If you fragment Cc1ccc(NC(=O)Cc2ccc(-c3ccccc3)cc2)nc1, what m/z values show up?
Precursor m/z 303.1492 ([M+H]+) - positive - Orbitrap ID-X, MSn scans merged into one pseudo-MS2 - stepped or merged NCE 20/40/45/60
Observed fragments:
Large (30-100%): [167.085 [C13H11+] / 109.076 [C6H9N2+] / 303.149 [C20H19N2O+] / 65.038 / 165.070 [C13H9+] / 110.060]
Medium (5-30%): [152.062 [C12H8+] / 92.049 [C6H6N+]]
